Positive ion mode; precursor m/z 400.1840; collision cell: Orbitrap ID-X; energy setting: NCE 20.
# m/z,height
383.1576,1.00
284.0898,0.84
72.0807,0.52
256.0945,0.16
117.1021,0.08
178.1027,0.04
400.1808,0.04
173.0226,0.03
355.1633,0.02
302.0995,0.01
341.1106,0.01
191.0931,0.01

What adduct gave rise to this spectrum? [M+H]+. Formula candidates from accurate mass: C9H22F5N9O3 (+0.4 ppm), C24H27ClFNO (+0.5 ppm), C19H24F3N3O3 (-0.6 ppm); 46 CHNOPSFCl formulas within 5 ppm. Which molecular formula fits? C19H24F3N3O3. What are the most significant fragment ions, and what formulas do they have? 383.1576 C19H22F3N2O3+; 284.0898 C14H13F3NO2+; 72.0807 C4H10N+. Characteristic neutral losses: H3N (ammonia) to 383.1576. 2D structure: CC(C)N(CC(N)=O)C(=O)C1CCN(C(=O)c2ccc(C(F)(F)F)cc2)CC1.
